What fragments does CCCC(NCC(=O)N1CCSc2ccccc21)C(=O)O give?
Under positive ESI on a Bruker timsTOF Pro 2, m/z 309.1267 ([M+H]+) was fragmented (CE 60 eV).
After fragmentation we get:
124.0224 (rel. int. 100) <C6H6NS+>
84.0811 (rel. int. 49) <C5H10N+>
80.0501 (rel. int. 21) <C5H6N+>
102.0921 (rel. int. 17) <C5H12NO+>
88.0397 (rel. int. 12) <C3H6NO2+>
72.0815 (rel. int. 11) <C4H10N+>
118.0658 (rel. int. 10) <C8H8N+>
164.0542 (rel. int. 9) <C9H10NS+>
136.0225 (rel. int. 9) <C7H6NS+>
106.0656 (rel. int. 8) <C7H8N+>
131.0735 (rel. int. 5) <C9H9N+>
Collision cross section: 172.6
